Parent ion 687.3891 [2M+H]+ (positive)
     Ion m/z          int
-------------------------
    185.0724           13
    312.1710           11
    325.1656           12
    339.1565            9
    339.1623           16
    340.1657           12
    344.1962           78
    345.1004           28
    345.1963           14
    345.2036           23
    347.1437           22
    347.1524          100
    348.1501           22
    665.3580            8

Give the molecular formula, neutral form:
C19H25N3O3
Fragment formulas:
344.1962 C19H26N3O3+; 312.1710 C18H22N3O2+; 185.0724 C11H9N2O+
Exam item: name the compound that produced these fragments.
6-(methoxymethyl)-2,2-dimethyl-4-(1-methyl-3-phenyl-1H-pyrazole-4-carbonyl)morpholine
Translate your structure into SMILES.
C1(COC)CN(C(=O)c2cn(C)nc2-c2ccccc2)CC(C)(C)O1
Instrument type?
Bruker timsTOF Pro 2
Collision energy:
40 eV
Collision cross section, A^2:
256.2
